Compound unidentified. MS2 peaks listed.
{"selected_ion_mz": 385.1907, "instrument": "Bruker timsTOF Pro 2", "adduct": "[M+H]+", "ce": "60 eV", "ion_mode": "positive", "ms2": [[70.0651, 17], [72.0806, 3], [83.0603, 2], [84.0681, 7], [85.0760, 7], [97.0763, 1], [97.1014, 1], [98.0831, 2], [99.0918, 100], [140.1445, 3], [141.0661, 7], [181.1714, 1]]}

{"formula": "C17H28N4O4S", "smiles": "Cn1cc(S(=O)(=O)N2CCN(CC3CCCCC3)CC2)c(=O)n(C)c1=O", "name": "5-{[4-(cyclohexylmethyl)piperazin-1-yl]sulfonyl}-1,3-dimethyl-1,2,3,4-tetrahydropyrimidine-2,4-dione"}
